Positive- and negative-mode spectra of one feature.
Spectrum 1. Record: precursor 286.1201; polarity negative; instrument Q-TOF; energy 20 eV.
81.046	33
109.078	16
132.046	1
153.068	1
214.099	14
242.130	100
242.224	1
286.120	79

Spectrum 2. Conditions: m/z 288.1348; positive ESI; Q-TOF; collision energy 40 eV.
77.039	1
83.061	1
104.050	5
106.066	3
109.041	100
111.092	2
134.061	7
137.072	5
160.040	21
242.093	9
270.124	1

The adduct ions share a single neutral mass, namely 287.1274 from 286.1201 as [M-H]-, 287.1275 from 288.1348 as [M+H]+.
Question: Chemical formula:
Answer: C15H17N3O3
Question: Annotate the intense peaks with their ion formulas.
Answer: from the [M-H]- precursor, 242.130 C14H16N3O-, 214.099 C12H12N3O-, 109.078 C6H9N2-, 81.046 C4H5N2-
Question: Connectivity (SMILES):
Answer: CCn1nc(C)cc1C(=O)Nc1ccc(C)cc1C(=O)O
